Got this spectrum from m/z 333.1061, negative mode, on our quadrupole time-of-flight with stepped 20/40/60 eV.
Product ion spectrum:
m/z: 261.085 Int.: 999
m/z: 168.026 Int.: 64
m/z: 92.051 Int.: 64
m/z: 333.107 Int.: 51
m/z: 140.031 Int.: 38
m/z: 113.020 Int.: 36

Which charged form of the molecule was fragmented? [M-H]-. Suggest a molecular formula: C17H16F2N2O3. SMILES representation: Cc1ccc(C(=O)N(CCC(=O)O)Cc2ccc(F)c(F)c2)cn1.
